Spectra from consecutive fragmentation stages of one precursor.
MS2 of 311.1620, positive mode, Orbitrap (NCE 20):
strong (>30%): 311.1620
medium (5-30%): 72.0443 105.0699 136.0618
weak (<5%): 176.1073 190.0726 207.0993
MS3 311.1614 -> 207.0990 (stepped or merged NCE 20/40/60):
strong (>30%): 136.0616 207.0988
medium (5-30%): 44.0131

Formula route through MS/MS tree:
C16H19N6O+ -(C8H8)-> C8H11N6O+
Adduct: [M+H]+
Formula: C16H18N6O
Smiles: CC(NC(=O)CCn1cnc2c(N)ncnc21)c1ccccc1
